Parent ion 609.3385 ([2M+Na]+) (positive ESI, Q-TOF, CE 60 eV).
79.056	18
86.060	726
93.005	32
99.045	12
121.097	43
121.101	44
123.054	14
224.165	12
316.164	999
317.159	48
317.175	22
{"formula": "C15H23N3O3", "fragments": "316.164 C15H23N3NaO3+; 121.101 C9H13+; 93.005 C2H2N2NaO+; 86.060 C4H8NO+", "groups": "amide, morpholine", "smiles": "O=C(CCC1CCCCC1)N1CCOCC1c1ncon1"}
